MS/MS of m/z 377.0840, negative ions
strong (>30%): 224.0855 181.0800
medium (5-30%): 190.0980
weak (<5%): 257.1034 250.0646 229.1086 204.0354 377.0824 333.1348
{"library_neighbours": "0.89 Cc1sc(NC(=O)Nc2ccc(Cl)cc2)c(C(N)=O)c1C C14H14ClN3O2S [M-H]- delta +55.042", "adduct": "[M-H]-", "candidate_formulas": "C17H18F4O3S (0.0 ppm), C17H19ClN4O2S (-1.2 ppm), C10H10F4N10O2 (-3.1 ppm), C12H14ClF3N8O (-4.9 ppm); 77 CHNOPSFCl formulas within 5 ppm", "formula": "C17H19ClN4O2S", "rdbe": "10", "groups": "amide, tertiary amine, urea, benzene ring, thiophene, aryl chloride", "smiles": "c1(Cl)ccc(NC(=O)Nc2sc3c(c2C(N)=O)CCN(CC)C3)cc1", "name": "PROTO-1", "instrument": "Orbitrap ID-X", "collision_energy": "20% (normalized)"}
